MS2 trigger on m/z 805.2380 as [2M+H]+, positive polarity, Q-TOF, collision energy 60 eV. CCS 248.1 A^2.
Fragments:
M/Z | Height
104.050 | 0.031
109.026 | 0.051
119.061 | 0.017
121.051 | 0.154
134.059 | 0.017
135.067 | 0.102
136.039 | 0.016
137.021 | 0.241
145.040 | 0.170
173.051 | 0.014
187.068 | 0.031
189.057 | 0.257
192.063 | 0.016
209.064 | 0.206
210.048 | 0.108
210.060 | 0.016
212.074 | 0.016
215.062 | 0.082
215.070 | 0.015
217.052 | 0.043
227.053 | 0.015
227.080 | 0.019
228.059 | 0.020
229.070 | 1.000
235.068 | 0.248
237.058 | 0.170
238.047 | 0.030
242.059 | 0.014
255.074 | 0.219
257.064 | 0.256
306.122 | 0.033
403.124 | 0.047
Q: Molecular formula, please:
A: C17H13F3N8O
Q: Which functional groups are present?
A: aniline nitrogen; benzene ring; pyrrolidine; trifluoromethyl
Q: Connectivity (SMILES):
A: FC(F)(F)C1(c2nc(-c3ccccc3)no2)CCN(c2nccn3nnnc23)C1
